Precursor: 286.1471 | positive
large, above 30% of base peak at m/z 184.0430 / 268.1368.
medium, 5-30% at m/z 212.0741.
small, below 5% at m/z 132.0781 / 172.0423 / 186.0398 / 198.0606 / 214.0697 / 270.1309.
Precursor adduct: [M+H]+
Neutral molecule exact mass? 285.1399
Which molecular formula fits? C14H23NO3S
Fragment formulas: 268.1368 C14H22NO2S+; 212.0741 C10H14NO2S+; 184.0430 C8H10NO2S+
Candidate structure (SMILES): CC(CC)C(C)(O)CNc1ccc(S(C)(=O)=O)cc1
Instrument: Bruker timsTOF Pro 2
CE: 20 eV
Collision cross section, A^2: 176.2
